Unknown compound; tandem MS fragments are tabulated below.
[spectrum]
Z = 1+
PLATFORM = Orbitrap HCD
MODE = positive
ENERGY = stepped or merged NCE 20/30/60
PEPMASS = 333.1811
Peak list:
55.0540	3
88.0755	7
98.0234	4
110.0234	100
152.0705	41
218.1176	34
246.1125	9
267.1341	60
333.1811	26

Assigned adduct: [M+H]+. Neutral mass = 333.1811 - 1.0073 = 332.1738 Da.
Of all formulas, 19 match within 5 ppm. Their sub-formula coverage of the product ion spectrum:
C18H24N2O4 +0.7 ppm, 100%
C11H24N8O2S -1.4 ppm, 84%
C15H25FN2O5 -2.8 ppm, 60%
C13H25ClN6O2 +3.2 ppm, 64%
C12H25N6O3P +3.8 ppm, 77%
Formula C18H24N2O4 matches the most product ion signal (+0.7 ppm, 8 rings plus double bonds).
Peak-by-peak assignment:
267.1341 C13H19N2O4+, loss of C5H6
246.1125 C14H16NO3+, loss of morpholine (C4H9NO)
218.1176 C13H16NO2+, loss of C5H9NO2
152.0705 C8H10NO2+, loss of C10H15NO2
98.0234 C4H4NO2+, loss of C14H21NO2
88.0755 C4H10NO+, loss of C14H15NO3
55.0540 C4H7+, loss of C14H18N2O4
Possible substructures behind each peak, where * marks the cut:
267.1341 *C1C(=O)N(C(CCC)C(=O)N2CCOCC2)C(=O)C1*
246.1125 *C(=O)C(CCC)N1C(=O)C2C3C=CC(C3)C2C1=O
218.1176 *C(CCC)N1C(=O)C2C3C=CC(C3)C2C1=O
88.0755 *N1CCOCC1
Compound: CCCC(C(=O)N1CCOCC1)N1C(=O)C2C3C=CC(C3)C2C1=O; Formula: C18H24N2O4
